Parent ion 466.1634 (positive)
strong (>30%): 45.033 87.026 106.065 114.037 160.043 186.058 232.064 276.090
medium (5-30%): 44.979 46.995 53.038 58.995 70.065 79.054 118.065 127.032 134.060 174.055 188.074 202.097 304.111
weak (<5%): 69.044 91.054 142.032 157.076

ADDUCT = [M+H]+
CANDIDATE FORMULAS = C23H28ClNO7 (+1.5 ppm), C21H27N3O7S (-1.8 ppm), C27H25F2NO2S (-2.8 ppm), C14H33ClN5O6PS (-3.5 ppm), C18H28ClF4NO6 (+4.3 ppm); 127 CHNOPSFCl formulas within 5 ppm
FORMULA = C21H27N3O7S
SMILES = CCOC(=O)OC(C)OC(=O)C1N2C(=O)C(NC(=O)C(N)c3ccccc3)C2SC1(C)C
NAME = bacampicillin
INSTRUMENT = Orbitrap ID-X, MSn scans merged into one pseudo-MS2
COLLISION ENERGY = NCE 15/20/40/60 merged
